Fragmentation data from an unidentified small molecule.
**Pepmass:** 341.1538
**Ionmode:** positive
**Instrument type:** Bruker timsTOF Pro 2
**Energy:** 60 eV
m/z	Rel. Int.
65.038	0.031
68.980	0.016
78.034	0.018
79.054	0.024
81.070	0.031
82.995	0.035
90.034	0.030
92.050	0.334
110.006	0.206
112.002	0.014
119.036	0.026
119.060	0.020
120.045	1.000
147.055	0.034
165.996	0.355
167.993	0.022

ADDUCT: [M+H]+
NEUTRAL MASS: 340.1457
FRAGMENTS: 165.996 C7H4NO2S+; 147.055 C8H7N2O+; 120.045 C7H6NO+; 110.006 C5H4NS+; 92.050 C6H6N+
FORMULA: C16H24N2O4S
RDBE: 6
GROUPS: amide; alcohol; aniline nitrogen; sulfonamide; benzene ring
SMILES: C(CC)S(=O)(=O)Nc1ccccc1C(=O)NC1CC(O)C1(C)C
NAME: N-(3-hydroxy-2,2-dimethylcyclobutyl)-2-(propane-1-sulfonamido)benzamide
